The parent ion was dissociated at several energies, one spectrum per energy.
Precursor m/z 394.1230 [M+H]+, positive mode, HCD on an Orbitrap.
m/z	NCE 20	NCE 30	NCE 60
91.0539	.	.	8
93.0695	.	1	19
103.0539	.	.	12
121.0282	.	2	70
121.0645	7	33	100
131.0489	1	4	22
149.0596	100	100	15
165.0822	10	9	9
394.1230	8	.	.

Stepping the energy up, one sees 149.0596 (C9H9O2+) lose its lead to 121.0645 (C8H9O+).
Major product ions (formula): 149.0596 C9H9O2+; 131.0489 C9H7O+; 121.0645 C8H9O+; 121.0282 C7H5O2+; 103.0539 C8H7+; 93.0695 C7H9+. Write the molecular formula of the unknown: C18H20FN3O4S. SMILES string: CCOc1ccccc1C(=O)NCCN1c2cc(F)ccc2N(C)S1(=O)=O.
